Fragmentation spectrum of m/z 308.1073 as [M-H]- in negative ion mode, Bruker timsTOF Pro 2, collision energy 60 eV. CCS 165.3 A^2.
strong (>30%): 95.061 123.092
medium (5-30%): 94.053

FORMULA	C14H19N3O3S
GROUPS	phenol, aniline nitrogen, sulfonamide, benzene ring, pyrazole
SMILES	CCn1nc(C)c(S(=O)(=O)Nc2c(C)cccc2O)c1C
